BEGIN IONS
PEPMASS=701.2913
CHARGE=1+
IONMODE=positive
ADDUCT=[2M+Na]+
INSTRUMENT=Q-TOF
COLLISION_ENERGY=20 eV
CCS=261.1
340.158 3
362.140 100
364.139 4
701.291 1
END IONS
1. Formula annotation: C17H25NO4S
2. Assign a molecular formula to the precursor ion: C34H50N2NaO8S2+
3. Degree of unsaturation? 6
